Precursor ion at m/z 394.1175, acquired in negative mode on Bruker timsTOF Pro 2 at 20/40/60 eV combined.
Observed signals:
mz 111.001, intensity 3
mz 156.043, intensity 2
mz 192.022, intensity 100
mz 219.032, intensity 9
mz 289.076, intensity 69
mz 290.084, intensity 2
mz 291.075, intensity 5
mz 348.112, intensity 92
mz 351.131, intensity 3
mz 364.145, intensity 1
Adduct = [M+HCOO]-
Fragments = 348.112 C17H19ClN3O3-; 289.076 C15H14ClN2O2-; 219.032 C11H8ClN2O-; 192.022 C10H7ClNO-
Neutral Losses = CH2O2 (formic acid from the adduct) to 348.112
Formula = C17H20ClN3O3
Groups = amide, alcohol, tertiary amine, benzene ring, piperidine, aryl chloride
Smiles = NC(=O)CC1(O)CCCN(Cc2cc(-c3ccc(Cl)cc3)no2)C1
Name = 2-(1-{[3-(4-chlorophenyl)-1,2-oxazol-5-yl]methyl}-3-hydroxypiperidin-3-yl)acetamide
